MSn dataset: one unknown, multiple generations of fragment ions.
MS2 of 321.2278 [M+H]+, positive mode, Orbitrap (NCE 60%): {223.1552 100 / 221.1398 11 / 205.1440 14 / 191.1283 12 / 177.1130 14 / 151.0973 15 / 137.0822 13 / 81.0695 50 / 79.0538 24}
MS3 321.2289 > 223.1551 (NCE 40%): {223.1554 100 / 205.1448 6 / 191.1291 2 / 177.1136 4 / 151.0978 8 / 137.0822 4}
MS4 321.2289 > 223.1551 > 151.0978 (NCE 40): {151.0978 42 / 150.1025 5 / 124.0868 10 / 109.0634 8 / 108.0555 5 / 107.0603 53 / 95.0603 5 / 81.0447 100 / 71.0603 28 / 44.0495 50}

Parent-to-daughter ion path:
C17H29N4O2+ -(C6H10O)-> C11H19N4O+ -(C4H8O)-> C7H11N4+
{"formula": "C17H28N4O2", "smiles": "C1CC(CO)CN(c2cc(N(C)CC3(O)CCCC3)ncn2)C1"}
